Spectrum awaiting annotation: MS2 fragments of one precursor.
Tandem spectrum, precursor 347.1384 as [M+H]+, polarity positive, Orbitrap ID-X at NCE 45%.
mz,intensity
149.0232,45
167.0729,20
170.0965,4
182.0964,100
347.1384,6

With [M+H]+ as the ion type, we get M = 347.1384 - 1.0073 = 346.1311.
Entry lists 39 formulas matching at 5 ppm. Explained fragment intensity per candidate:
C9H18F4N8S 0.0 ppm, 88%
C11H16F2N8O3 -0.6 ppm, 100%
C19H20F2N2S -1.2 ppm, 100%
C21H18N2O3 -1.8 ppm, 100%
C12H20FN6O3P -2.1 ppm, 100%
Parsimony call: C21H18N2O3 (-1.8 ppm, RDBE 14) beats C11H16F2N8O3, which covers the fragments equally but needs more heteroatom kinds.
Observed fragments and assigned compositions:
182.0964 C13H12N+, loss of C8H7NO3
170.0965 C12H12N+, loss of C9H7NO3
167.0729 C12H9N+, loss of C9H10NO3
149.0232 C8H5O3+, loss of C13H14N2
Fragment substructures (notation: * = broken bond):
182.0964 *Cc1cccnc1-c1cccc(C)c1
170.0965 *c1cccnc1-c1cccc(C)c1
167.0729 *c1cccnc1-c1cccc(C)c1
149.0232 *C(=O)c1ccc2c(c1)OCO2
Which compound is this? N-{[2-(3-METHYLPHENYL)PYRIDIN-3-YL]METHYL}-2H-1,3-BENZODIOXOLE-5-CARBOXAMIDE, C21H18N2O3, SMILES Cc1cccc(-c2ncccc2CNC(=O)c2ccc3c(c2)OCO3)c1.
